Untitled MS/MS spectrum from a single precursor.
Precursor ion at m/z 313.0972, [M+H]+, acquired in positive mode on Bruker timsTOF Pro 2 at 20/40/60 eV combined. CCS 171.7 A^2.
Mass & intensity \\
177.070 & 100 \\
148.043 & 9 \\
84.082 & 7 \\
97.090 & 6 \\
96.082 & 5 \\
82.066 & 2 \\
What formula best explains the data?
C12H16N4O4S
Which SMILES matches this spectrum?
o1nc(-c2ccco2)nc1CN1CCC(S(N)(=O)=O)CC1
